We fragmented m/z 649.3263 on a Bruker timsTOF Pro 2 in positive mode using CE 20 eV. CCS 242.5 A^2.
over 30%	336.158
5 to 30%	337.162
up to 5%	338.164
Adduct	[2M+Na]+
Formula	C19H23NO3
Fragments	336.158 C19H23NNaO3+
